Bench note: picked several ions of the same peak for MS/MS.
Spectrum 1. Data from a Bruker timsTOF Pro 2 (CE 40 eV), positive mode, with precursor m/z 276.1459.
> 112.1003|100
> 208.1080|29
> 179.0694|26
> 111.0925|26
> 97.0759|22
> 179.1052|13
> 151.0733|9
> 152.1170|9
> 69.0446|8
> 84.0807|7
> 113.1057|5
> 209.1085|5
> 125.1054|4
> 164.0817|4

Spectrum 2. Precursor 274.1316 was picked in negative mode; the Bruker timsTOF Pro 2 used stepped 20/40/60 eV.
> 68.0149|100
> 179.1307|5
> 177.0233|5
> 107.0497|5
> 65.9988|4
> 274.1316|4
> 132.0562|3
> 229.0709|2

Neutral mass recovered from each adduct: 275.1386 from 276.1459 as [M+H]+, 275.1389 from 274.1316 as [M-H]-.
FORMULA	C13H17N5O2
FRAGMENTS	from the [M-H]- precursor, 179.1307 C9H15N4-, 132.0562 C7H6N3-, 68.0149 C3H2NO-, 65.9988 C3NO-
SMILES	CCN1CCN(C(=O)c2ccon2)CC1c1ncc[nH]1
